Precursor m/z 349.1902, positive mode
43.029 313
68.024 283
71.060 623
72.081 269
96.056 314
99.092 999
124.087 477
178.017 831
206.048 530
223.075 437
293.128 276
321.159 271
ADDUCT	[M+H]+
FORMULA	C17H25ClN6
PRECURSOR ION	C17H26ClN6+
SMILES	CCN(CC)c1nc(Nc2ccc(Cl)cc2)nc(N(CC)CC)n1
NAME	N6-(4-chlorophenyl)-N2,N2,N4,N4-tetraethyl-1,3,5-triazine-2,4,6-triamine
INSTRUMENT	Orbitrap ID-X
COLLISION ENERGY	NCE 60
